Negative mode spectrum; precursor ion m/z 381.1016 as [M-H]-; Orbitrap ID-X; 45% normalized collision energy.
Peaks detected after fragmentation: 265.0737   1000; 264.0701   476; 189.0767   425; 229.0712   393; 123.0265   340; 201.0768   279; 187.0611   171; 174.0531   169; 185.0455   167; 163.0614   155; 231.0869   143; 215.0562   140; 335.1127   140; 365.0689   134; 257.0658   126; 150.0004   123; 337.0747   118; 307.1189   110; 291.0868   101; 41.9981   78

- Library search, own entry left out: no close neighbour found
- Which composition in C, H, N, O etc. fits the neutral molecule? C19H18N4O3S
- SMILES: CSc1ccccc1C(=O)Nc1nn(C)c2c1C(c1ccco1)CC(=O)N2
